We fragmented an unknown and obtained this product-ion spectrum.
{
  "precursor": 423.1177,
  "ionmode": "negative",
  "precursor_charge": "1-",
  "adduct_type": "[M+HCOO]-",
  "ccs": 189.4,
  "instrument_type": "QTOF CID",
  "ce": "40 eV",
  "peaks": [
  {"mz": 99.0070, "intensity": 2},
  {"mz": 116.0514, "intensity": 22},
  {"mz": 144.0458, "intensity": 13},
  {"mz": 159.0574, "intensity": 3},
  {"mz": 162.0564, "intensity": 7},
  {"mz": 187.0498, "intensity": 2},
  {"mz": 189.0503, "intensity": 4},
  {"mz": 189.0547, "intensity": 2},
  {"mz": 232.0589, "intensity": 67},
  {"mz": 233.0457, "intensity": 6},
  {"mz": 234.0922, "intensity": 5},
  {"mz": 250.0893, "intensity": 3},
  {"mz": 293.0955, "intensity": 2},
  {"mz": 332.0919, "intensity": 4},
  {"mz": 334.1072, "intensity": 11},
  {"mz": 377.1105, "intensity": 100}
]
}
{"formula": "C19H17F3N2O3", "groups": "amide; benzene ring; trifluoromethyl", "smiles": "NC(=O)C1Cc2ccccc2N1C(=O)c1ccc(COCC(F)(F)F)cc1"}
